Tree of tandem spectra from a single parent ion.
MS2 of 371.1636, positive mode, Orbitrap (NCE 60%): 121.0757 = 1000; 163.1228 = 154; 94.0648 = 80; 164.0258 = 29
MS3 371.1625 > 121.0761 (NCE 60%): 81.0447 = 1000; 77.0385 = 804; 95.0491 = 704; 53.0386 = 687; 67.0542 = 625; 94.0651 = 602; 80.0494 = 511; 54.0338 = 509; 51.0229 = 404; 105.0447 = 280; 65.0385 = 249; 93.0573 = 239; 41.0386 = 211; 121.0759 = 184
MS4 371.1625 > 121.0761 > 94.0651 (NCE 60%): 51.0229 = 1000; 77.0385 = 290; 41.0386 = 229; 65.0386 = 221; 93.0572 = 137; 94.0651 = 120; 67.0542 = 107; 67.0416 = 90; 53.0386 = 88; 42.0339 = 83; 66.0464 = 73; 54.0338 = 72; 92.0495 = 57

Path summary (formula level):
C20H24ClN4O+ -(C13H15ClN2O)-> C7H9N2+ -(CHN)-> C6H8N+
{"adduct": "[M+H]+", "formula": "C20H23ClN4O", "smiles": "CC(C)n1cc2c(n1)C(NC(=O)Cc1c[nH]c3cccc(Cl)c13)CCC2", "name": "2-(4-chloro-1H-indol-3-yl)-N-[2-(propan-2-yl)-4,5,6,7-tetrahydro-2H-indazol-7-yl]acetamide"}
